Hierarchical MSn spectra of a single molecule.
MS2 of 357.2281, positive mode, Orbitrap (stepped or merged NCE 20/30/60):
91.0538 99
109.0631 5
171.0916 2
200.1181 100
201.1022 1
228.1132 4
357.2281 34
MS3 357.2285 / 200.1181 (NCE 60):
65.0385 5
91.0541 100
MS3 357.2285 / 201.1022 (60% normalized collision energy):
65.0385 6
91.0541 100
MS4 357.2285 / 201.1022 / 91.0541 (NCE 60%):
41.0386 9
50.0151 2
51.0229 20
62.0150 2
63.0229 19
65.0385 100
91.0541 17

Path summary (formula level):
C20H29N4O2+, minus C8H15NO2 gives C12H14N3+
1. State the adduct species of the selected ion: [M+H]+
2. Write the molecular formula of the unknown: C20H28N4O2
3. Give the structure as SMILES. CC(NC(=O)C(N)Cc1cn(Cc2ccccc2)cn1)C1CCOCC1
